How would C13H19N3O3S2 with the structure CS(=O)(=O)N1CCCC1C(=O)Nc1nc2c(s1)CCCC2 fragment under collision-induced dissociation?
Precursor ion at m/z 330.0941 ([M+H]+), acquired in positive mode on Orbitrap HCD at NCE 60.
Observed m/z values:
70.0649  1.00 "C4H8N+"
148.0425  0.58 "C5H10NO2S+"
155.0636  0.28 "C7H11N2S+"
